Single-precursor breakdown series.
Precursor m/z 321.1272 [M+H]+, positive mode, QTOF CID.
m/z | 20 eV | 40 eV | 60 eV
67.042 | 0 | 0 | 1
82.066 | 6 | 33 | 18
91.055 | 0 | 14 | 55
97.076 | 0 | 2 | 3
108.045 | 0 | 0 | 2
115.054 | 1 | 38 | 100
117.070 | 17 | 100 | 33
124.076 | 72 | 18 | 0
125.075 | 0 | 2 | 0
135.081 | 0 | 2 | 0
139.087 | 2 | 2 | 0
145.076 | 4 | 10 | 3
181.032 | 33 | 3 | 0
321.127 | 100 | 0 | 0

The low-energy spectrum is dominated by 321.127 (C16H21N2O3S+), the high-energy spectrum by 115.054 (C9H7+).
1. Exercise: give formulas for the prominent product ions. 181.032 C9H9O2S+; 124.076 C7H10NO+; 117.070 C9H9+; 115.054 C9H7+; 91.055 C7H7+; 82.066 C5H8N+
2. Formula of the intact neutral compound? C16H20N2O3S
3. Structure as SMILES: Cc1noc(C)c1CCNS(=O)(=O)c1ccc2c(c1)CCC2
